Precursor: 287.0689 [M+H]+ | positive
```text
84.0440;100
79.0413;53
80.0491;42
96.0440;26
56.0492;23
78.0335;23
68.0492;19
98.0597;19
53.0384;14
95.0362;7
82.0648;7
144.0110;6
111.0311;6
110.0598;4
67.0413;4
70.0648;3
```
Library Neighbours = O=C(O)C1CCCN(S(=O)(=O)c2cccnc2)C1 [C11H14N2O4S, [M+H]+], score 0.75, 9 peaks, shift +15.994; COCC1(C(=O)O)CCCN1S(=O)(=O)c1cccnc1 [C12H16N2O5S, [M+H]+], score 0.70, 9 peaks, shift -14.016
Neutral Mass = 286.0623
Candidate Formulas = C14H19ClS2 (-0.2 ppm), C11H14N2O5S (-2.5 ppm), C13H15ClO5 (+2.9 ppm), C11H11F5O3 (-4.2 ppm); 27 CHNOPSFCl formulas within 5 ppm
Formula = C11H14N2O5S
Smiles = O=C(O)CC1CN(S(=O)(=O)c2cccnc2)CCO1
Instrument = Orbitrap ID-X
Collision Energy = 60% (normalized)
